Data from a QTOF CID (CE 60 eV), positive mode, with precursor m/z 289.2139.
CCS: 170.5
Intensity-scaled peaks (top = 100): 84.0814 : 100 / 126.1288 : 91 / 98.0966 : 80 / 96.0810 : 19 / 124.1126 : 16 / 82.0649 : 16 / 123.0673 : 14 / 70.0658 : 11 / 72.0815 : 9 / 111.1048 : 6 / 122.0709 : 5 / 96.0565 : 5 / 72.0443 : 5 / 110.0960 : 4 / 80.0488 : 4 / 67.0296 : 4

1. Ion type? [M+H]+
2. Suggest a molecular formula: C15H24N6
3. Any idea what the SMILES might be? CCCN1CCC(Nc2cc(CC)nc3ncnn23)CC1
4. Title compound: N-{5-ethyl-[1,2,4]triazolo[1,5-a]pyrimidin-7-yl}-1-propylpiperidin-4-amine
